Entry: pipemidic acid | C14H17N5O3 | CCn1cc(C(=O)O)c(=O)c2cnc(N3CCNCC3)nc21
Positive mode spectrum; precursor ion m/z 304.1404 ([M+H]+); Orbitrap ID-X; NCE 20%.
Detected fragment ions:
# tall (30-100%)
217.1089 [C11H13N4O+]	304.1418 [C14H18N5O3+]
# medium (5-30%)
260.1514 [C13H18N5O+]	261.0989 [C12H13N4O3+]
# short (0-5%)
191.0929 [C9H11N4O+]	231.1024	243.1247 [C13H15N4O+]
